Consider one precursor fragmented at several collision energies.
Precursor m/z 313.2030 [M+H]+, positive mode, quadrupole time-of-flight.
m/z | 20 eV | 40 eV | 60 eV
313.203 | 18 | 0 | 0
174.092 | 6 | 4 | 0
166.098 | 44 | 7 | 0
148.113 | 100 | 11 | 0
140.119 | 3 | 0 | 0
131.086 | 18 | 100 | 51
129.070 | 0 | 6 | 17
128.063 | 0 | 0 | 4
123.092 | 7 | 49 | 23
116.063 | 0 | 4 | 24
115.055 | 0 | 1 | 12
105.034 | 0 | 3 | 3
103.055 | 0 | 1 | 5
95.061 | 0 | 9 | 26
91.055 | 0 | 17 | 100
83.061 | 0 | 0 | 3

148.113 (C10H14N+) dominates at low energy and 91.055 (C7H7+) at high energy.
FORMULA	C18H24N4O
SMILES	CC(Cc1cc(C)[nH]n1)NC(=O)N1CCCC1c1ccccc1
NAME	N-[1-(5-methyl-1H-pyrazol-3-yl)propan-2-yl]-2-phenylpyrrolidine-1-carboxamide
